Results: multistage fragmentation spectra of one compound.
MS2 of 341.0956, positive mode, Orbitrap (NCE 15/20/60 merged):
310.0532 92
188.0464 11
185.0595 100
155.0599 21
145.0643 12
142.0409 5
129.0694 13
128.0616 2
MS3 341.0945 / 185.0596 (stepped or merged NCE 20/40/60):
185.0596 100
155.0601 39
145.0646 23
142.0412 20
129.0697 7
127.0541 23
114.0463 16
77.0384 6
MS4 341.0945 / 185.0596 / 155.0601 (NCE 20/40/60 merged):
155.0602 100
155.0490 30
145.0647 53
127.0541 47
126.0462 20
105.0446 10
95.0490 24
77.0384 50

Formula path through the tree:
C18H17N2O3S+, minus C6H8N2OS gives C12H9O2+
- Fragmented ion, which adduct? [M+H]+
- Which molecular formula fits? C18H16N2O3S
- Tentative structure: CNC(=O)c1ccsc1NC(=O)c1cc2ccccc2cc1OC
